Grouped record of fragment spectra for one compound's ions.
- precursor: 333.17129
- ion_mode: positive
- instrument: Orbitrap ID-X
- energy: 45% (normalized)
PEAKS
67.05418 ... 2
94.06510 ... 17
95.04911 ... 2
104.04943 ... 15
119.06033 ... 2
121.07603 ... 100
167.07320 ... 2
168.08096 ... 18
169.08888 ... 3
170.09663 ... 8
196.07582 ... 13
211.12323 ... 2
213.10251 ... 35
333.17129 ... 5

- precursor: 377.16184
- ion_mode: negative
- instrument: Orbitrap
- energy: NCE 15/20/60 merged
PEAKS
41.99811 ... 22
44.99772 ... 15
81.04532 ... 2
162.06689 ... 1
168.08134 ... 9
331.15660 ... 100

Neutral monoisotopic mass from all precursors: 332.1640 from 333.17129 as [M+H]+, 332.1636 from 377.16184 as [M+HCOO]-.
What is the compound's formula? C20H20N4O
Which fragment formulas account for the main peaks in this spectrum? from the [M+H]+ precursor, 213.10251 C13H13N2O+, 168.08096 C12H10N+, 121.07603 C7H9N2+, 104.04943 C7H6N+, 94.06510 C6H8N+
Please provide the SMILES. O=C(NC1CCc2nc[nH]c2C1)c1cc(C2CC2)nc2ccccc12
